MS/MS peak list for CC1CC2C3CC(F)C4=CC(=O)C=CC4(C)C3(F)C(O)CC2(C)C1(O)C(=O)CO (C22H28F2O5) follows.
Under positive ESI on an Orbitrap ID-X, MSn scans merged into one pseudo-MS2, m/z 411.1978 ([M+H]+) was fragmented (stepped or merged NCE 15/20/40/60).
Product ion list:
(335.1649 m/z, 185)(C19H24FO4+) (295.1690 m/z, 183) (277.1586 m/z, 356) (253.1219 m/z, 463)(C17H17O2+) (235.1115 m/z, 324) (171.0802 m/z, 214) (161.0957 m/z, 173)(C11H13O+) (135.0800 m/z, 260)(C9H11O+) (121.0644 m/z, 1000)(C8H9O+) (119.0851 m/z, 176)(C9H11+) (105.0695 m/z, 238)(C8H9+) (91.0538 m/z, 291)(C7H7+)
